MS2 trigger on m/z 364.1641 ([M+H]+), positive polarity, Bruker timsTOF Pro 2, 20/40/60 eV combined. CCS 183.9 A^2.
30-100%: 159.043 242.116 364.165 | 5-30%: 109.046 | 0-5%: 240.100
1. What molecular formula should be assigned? C19H20F3N3O
2. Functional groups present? amide, tertiary amine, benzene ring, pyridine, piperidine, trifluoromethyl
3. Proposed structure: O=C(NC1CCN(Cc2cccc(C(F)(F)F)c2)CC1)c1ccncc1
